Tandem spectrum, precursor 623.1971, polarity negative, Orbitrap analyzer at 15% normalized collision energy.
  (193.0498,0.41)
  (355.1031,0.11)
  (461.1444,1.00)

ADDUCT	[M-H]-
FORMULA	C29H36O15
FRAGMENTS	461.1444 C23H25O10-, 355.1031 C16H19O9-, 193.0498 C10H9O4-
RDBE	12
NAME	Bletilloside A
SMILES	COc1cc(C=CC(=O)OCc2ccc(OC3OC(CO)C(O)C(O)C3O)cc2)ccc1OC1OC(CO)C(O)C(O)C1O
